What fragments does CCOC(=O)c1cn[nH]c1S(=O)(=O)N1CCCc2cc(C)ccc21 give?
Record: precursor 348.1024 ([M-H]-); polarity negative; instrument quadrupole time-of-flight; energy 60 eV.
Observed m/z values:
<moz>64.008 65.015 93.010 93.046 109.005 137.036</moz>
<rel>0.126 0.395 0.694 0.051 0.790 1.000</rel>
<ann>"C3N2-" "C3HN2-" "C4HN2O-" "C5H5N2-" "C4HN2O2-" "C6H5N2O2-"</ann>
Collision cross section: 179.2
